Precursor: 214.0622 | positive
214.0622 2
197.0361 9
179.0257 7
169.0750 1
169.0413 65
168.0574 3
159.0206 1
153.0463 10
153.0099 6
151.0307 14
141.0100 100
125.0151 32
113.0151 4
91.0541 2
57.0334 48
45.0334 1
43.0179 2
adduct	[M+H]+
formula	C10H12ClNO2
class	Organic acids and derivatives > Carboxylic acids and derivatives
smiles	CCC(N)(C(=O)O)c1cccc(Cl)c1
instrument	Orbitrap ID-X
collision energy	NCE 20%
